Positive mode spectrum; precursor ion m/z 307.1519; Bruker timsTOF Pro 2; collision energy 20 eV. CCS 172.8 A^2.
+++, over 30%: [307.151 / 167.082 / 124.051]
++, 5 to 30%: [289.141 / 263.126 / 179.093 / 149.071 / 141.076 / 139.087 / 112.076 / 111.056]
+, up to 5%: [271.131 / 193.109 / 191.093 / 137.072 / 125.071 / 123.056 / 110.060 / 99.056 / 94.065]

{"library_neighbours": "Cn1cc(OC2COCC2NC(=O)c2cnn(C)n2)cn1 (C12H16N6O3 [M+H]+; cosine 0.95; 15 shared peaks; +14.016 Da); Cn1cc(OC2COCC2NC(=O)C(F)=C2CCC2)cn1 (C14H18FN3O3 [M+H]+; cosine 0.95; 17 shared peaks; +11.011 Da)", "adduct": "[M+H]+", "candidate_formulas": "C8H21F3N6OS (-1.1 ppm), C13H18N6O3 (+1.9 ppm), C11H20F2N6S (+2.6 ppm), C15H24F2O2S (-6.2 ppm); 31 CHNOPSFCl formulas within 10 ppm", "formula": "C13H18N6O3", "fragments": "289.141 C13H17N6O2+, 263.126 C11H15N6O2+, 167.082 C8H11N2O2+, 149.071 C8H9N2O+, 141.076 C5H9N4O+, 139.087 C7H11N2O+, 124.051 C5H6N3O+, 111.056 C5H7N2O+", "name": "2-ethyl-N-[(3S,4S)-4-[(1-methyl-1H-pyrazol-4-yl)oxy]oxolan-3-yl]-2H-1,2,3-triazole-4-carboxamide", "smiles": "c1(C(=O)NC2COCC2Oc2cnn(C)c2)cnn(CC)n1"}
